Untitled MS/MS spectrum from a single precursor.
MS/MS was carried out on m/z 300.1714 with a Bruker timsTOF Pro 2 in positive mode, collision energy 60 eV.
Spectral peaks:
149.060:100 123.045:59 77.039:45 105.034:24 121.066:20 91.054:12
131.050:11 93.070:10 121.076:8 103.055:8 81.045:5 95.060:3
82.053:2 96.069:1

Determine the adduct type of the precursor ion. [M+H]+
exact_mass_neutral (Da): 299.1634
Q: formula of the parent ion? C17H22N3O2+
Note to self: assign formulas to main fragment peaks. 149.060 C9H9O2+; 123.045 C7H7O2+; 121.066 C8H9O+; 105.034 C7H5O+; 77.039 C6H5+
m/z 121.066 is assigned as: C8H9O+
Seeing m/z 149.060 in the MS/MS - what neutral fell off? C8H13N3
Do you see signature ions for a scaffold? 91.054 = benzyl/tropylium, 77.039 = phenyl
Molecular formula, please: C17H21N3O2
What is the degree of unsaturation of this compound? 9
Which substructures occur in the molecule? secondary amine, benzene ring, imidazole
Canonical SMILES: c1cn2c(n1)CCC(CNCc1ccc3c(c1)OCCO3)C2
